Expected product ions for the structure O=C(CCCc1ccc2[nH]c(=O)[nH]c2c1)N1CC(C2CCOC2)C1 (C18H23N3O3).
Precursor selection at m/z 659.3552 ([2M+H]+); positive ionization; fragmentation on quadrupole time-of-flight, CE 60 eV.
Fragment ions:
  203.0834, 1.00 <C11H11N2O2+>
  128.1073, 1.00 <C7H14NO+>
  181.0413, 0.12
  110.0967, 0.12 <C7H12N+>
  330.1813, 0.08 <C18H24N3O3+>
CCS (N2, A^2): 239.3
